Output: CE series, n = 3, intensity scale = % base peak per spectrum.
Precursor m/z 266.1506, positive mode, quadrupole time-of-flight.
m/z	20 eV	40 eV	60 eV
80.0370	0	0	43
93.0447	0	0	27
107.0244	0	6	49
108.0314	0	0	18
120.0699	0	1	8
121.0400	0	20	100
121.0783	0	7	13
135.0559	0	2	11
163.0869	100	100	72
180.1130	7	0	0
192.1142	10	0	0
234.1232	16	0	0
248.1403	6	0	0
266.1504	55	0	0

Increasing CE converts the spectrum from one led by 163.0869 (C9H11N2O+) to one led by 121.0400 (C6H5N2O+).
Q: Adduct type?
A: [M+H]+
Q: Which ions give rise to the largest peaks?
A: 234.1232 C12H16N3O2+, 163.0869 C9H11N2O+, 135.0559 C7H7N2O+, 121.0783 C7H9N2+, 121.0400 C6H5N2O+, 107.0244 C5H3N2O+, 93.0447 C5H5N2+, 80.0370 C4H4N2+
Q: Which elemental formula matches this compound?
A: C13H19N3O3
Q: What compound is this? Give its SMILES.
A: COC(=O)CCNC(=O)c1cn2c(n1)CCC(C)C2
